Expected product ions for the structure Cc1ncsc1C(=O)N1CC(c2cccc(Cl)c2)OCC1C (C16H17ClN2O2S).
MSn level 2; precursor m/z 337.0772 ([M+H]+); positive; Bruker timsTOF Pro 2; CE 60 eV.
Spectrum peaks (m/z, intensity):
major	70.995, 126.001 [C5H4NOS+], 162.011 [C9H5ClN+]
moderate	98.006 [C4H4NS+], 100.022 [C4H6NS+], 127.042, 145.053
Collision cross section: 170.9
